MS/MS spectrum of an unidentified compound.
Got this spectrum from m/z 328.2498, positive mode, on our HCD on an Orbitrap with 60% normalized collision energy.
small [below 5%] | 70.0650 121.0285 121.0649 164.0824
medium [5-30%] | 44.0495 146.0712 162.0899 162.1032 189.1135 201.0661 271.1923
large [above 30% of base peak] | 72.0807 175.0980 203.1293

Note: [M+H]+ assumed; M = 328.2498 - 1.0073 = 327.2425 Da.
Exam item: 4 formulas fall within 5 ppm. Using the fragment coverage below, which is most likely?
C19H29N5 +0.7 ppm, 94%
C16H30FN5O -2.8 ppm, 14%
C18H33NO4 +4.8 ppm, 14%
C18H34ClN3 -4.9 ppm, 14%
With C19H29N5, the peak at m/z 175.0980 becomes C9H11N4+; with C18H33NO4 it stays unassigned.
Fragment-based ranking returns C19H29N5; error = +0.7 ppm, RDBE = 8.
Assign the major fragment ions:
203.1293 C11H15N4+, loss of C8H15N
189.1135 C10H13N4+, loss of C9H17N
175.0980 C9H11N4+, loss of C10H19N
162.0899 C8H10N4+, loss of C11H20N
72.0807 C4H10N+, loss of C15H20N4
Best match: n1(C2CCCC2)c(C)c(C)c2c(N3CCCN(C)CC3)ncnc21 [C19H29N5]
